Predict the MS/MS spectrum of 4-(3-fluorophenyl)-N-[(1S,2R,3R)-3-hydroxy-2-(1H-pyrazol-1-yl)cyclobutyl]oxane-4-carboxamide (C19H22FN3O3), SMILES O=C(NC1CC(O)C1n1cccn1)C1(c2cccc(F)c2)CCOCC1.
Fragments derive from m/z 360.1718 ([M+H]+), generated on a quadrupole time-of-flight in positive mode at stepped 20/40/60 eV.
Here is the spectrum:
109.045 77
123.061 20
135.061 26
146.053 17
149.077 57
161.077 28
179.087 56
360.172 100
